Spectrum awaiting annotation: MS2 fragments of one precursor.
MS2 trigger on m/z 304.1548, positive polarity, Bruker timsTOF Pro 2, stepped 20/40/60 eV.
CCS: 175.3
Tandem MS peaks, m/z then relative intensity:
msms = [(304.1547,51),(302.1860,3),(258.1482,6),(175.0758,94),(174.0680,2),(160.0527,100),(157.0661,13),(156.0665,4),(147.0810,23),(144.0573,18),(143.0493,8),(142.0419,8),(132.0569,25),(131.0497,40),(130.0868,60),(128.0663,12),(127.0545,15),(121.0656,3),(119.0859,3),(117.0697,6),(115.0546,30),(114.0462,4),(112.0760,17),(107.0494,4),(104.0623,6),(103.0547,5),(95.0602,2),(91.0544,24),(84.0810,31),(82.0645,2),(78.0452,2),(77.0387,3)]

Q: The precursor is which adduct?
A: [M+H]+
Q: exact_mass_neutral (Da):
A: 303.1471
Q: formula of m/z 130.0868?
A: C6H12NO2+
Q: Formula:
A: C17H21NO4
Q: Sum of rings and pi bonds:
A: 8
Q: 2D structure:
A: O(C)c1cccc(C2CC2C(=O)N2CCC(C)(C(=O)O)C2)c1
